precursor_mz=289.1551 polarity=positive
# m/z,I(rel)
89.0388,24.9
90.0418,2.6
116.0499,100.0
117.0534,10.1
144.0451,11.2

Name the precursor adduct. [M+H]+
Neutral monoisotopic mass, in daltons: 288.1474
Formula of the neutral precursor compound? C16H20N2O3
Substructures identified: ester, amide, methoxy, benzene ring, indole
Q: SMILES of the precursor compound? CCC(C)C(NC(=O)c1ccc2[nH]ccc2c1)C(=O)OC
Instrument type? Bruker timsTOF Pro 2
Collision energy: 60 eV
Collision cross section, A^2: 167.3
